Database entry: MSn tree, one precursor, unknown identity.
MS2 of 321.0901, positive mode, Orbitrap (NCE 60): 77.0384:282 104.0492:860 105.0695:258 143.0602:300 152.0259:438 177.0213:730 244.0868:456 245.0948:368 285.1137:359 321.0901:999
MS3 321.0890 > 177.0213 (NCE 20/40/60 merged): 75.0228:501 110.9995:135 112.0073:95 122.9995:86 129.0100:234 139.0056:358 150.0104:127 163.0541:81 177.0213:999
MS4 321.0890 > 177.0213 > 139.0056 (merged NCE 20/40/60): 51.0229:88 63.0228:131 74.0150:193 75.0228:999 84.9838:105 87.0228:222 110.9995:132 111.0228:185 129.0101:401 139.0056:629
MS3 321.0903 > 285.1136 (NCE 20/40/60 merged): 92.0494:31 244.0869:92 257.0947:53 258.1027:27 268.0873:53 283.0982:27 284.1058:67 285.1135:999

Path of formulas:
C18H14ClN4+ -(ClH)-> C18H13N4+
ADDUCT	[M+H]+
FORMULA	C18H13ClN4
SMILES	Cc1nnc(-c2ccc(Cl)cc2)c2cn(-c3ccccc3)nc12
